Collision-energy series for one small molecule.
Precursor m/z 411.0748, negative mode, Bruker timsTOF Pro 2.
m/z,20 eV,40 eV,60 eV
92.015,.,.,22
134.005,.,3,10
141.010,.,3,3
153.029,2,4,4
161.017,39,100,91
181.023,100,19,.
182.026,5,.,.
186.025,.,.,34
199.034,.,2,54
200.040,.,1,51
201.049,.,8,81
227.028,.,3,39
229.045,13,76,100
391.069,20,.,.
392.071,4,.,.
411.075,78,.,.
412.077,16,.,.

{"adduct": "[M-H]-", "fragments": "391.069 C17H13F2N4O3S-, 227.028 C12H7N2OS-, 181.023 C5H4F3N2O2-, 161.017 C5H3F2N2O2-", "formula": "C17H15F3N4O3S", "smiles": "Cc1nc(-c2ccco2)nc2sc(C(=O)NCC(=O)NCC(F)(F)F)c(C)c12", "name": "2-{[2-(furan-2-yl)-4,5-dimethylthieno[2,3-d]pyrimidin-6-yl]formamido}-N-(2,2,2-trifluoroethyl)acetamide"}
